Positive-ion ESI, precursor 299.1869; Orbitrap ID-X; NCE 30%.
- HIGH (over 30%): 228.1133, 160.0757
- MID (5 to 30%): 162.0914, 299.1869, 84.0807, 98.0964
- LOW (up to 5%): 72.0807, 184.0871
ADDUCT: [M+H]+
CANDIDATE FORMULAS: C9H24ClFN8 (-0.1 ppm), C17H22N4O (+0.9 ppm), C13H27FO6 (+1.5 ppm), C17H30S2 (+2.5 ppm), C9H26N6O3S (+3.1 ppm); 7 CHNOPSFCl formulas within 5 ppm
FORMULA: C17H22N4O
GROUPS: amide; tertiary amine; benzene ring; pyrrolidine; imidazole
SMILES: O=C(NCCN1CCCC1)c1cccc(Cn2ccnc2)c1
